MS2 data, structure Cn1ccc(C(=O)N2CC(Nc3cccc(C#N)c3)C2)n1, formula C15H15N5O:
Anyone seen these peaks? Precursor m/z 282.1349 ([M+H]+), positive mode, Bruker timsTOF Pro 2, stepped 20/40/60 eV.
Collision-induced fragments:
109.041=100 = C5H5N2O+;157.077=17 = C10H9N2+;282.135=15 = C15H16N5O+;142.053=8 = C9H6N2+;131.061=3 = C8H7N2+;126.067=3 = C5H8N3O+;130.066=2 = C9H8N+
